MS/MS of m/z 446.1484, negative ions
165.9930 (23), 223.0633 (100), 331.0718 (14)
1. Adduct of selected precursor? [M-H]-
2. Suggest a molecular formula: C22H26ClN3O5
3. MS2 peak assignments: 223.0633 C11H12ClN2O-
4. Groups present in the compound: amide; methoxy; benzene ring; pyrazole; aryl chloride
5. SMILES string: COc1cc(NC(=O)Cn2c3ccc(Cl)cc3c(=O)n2C(C)(C)C)cc(OC)c1OC
6. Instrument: Orbitrap ID-X
7. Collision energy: NCE 30
